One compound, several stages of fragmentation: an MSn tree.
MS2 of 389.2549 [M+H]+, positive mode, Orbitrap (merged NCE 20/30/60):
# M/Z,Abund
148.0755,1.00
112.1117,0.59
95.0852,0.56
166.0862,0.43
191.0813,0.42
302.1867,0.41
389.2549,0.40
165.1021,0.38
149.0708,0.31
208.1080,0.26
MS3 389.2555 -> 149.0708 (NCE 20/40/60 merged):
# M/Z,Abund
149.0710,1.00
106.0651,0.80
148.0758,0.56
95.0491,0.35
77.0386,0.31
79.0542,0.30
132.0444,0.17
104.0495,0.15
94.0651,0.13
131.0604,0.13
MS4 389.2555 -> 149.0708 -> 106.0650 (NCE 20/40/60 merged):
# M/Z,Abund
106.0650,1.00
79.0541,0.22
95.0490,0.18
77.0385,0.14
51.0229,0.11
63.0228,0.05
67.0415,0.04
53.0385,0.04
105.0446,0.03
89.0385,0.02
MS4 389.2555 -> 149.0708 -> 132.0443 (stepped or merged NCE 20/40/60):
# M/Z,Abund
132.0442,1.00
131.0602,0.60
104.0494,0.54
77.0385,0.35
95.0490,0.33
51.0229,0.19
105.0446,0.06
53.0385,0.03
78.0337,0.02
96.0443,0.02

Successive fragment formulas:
C21H33N4O3+ -(C13H24N2O2)-> C8H9N2O+ -(CHNO)-> C7H8N+
C21H33N4O3+ -(C13H24N2O2)-> C8H9N2O+ -(H3N)-> C8H6NO+
Question: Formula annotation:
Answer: C21H32N4O3
Question: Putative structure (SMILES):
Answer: C(NC(=O)NCc1cccc(NC(C)=O)c1)C1(N2CCOCC2)CCCCC1
